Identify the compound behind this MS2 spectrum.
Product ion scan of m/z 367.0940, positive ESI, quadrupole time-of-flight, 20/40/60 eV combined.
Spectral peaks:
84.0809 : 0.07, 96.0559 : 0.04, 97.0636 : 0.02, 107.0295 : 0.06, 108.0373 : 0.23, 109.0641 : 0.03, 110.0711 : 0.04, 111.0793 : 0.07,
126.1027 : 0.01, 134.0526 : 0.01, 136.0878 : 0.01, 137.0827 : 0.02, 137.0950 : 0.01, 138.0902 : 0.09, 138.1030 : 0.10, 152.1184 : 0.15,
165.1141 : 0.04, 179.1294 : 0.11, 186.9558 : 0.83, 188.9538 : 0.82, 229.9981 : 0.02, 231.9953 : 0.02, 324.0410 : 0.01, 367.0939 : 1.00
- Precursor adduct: [M+H]+
- Which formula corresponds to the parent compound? C16H20BrFN4
- What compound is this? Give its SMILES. CC(C)Cc1nnc2n1CCN(Cc1ccc(Br)c(F)c1)C2
- Give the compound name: 7-[(4-bromo-3-fluorophenyl)methyl]-3-(2-methylpropyl)-5H,6H,7H,8H-[1,2,4]triazolo[4,3-a]pyrazine
